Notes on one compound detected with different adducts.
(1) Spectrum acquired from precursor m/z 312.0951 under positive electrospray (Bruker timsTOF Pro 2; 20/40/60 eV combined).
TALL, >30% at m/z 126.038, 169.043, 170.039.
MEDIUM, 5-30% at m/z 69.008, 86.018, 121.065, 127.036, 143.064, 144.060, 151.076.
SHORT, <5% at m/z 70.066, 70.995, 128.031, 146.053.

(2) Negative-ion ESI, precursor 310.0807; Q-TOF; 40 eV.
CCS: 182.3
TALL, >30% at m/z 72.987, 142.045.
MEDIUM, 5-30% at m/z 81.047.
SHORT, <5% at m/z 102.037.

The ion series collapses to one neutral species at 311.0878 from 312.0951 as [M+H]+; 311.0880 from 310.0807 as [M-H]-.
1. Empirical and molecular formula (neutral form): C12H17N5OS2
2. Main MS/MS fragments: from the [M+H]+ precursor, 170.039 C6H8N3OS+, 144.060 C5H10N3S+, 126.038 C6H8NS+, 69.008 C2HN2O+
3. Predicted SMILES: CCCc1nnc(NC(=O)NCc2nc(C)c(C)s2)s1
